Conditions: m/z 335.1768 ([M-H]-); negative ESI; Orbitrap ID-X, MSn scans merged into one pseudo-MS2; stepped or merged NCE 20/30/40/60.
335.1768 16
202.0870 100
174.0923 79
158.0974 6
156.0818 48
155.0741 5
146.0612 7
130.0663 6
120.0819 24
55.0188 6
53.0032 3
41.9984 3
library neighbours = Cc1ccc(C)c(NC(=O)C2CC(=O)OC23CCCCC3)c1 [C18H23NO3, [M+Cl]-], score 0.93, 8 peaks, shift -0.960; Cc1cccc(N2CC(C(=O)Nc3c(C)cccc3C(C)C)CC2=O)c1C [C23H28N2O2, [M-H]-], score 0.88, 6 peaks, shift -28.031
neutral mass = 336.1838
candidate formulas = C12H26FN6O2P (+0.6 ppm), C21H24N2O2 (+0.9 ppm), C16H27F3N2S (-1.9 ppm); 17 CHNOPSFCl formulas within 5 ppm
formula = C21H24N2O2
fragments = 202.0870 C12H12NO2-, 174.0923 C11H12NO-, 158.0974 C11H12N-, 156.0818 C11H10N-, 146.0612 C9H8NO-, 130.0663 C9H8N-, 120.0819 C8H10N-, 55.0188 C3H3O-
diagnostic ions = 41.9984 = cyanate
groups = amide; lactam; benzene ring
smiles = Cc1ccc(NC(=O)C2CC(=O)N(c3ccc(C)cc3C)C2)c(C)c1
